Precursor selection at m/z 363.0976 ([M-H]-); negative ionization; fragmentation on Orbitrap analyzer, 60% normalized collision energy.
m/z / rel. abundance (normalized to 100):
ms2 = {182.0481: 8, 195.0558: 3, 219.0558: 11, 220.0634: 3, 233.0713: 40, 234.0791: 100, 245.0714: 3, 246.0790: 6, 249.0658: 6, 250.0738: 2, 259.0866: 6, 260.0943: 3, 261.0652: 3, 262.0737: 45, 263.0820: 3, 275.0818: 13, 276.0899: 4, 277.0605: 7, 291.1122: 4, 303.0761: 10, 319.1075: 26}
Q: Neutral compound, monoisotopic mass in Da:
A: 364.1059
Q: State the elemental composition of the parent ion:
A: C20H15N2O5-
Q: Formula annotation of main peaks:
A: 319.1075 C19H15N2O3-; 303.0761 C18H11N2O3-; 275.0818 C17H11N2O2-; 233.0713 C15H9N2O-; 219.0558 C14H7N2O-
Q: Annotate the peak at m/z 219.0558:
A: C14H7N2O-
Q: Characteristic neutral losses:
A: CO2 (carbon dioxide) to 319.1075
Q: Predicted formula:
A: C20H16N2O5
Q: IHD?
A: 14
Q: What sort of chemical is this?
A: Camptothecins
Q: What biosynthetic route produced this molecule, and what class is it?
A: Alkaloids; Tryptophan alkaloids; Pyrroloquinoline alkaloids
Q: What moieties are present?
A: lactone; phenol; alcohol; benzene ring; pyridine
Q: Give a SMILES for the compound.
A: CCC1(O)C(=O)OCc2c1cc1n(c2=O)Cc2cc3cc(O)ccc3nc2-1
Q: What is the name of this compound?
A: 10-Hydroxycamptothecin
